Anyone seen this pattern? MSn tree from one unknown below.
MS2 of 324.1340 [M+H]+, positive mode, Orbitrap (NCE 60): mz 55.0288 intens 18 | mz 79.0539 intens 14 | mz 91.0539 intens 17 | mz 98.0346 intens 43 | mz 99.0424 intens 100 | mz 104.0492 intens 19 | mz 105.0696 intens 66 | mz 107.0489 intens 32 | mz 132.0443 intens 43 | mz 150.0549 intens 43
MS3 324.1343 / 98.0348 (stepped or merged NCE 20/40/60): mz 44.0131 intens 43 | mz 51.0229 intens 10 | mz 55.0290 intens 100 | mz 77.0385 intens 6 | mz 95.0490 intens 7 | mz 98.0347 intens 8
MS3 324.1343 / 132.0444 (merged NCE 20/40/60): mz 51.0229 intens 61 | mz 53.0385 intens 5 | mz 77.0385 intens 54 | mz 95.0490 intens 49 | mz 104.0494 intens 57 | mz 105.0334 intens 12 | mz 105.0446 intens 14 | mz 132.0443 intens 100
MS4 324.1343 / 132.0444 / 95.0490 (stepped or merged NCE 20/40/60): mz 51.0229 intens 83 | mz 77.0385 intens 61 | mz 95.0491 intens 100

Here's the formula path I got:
C18H18N3O3+, minus C15H14O2 gives C3H4N3O+
Formula	C18H17N3O3
Smiles	O=C(CCc1ccccc1)Nc1nnc(COc2ccccc2)o1
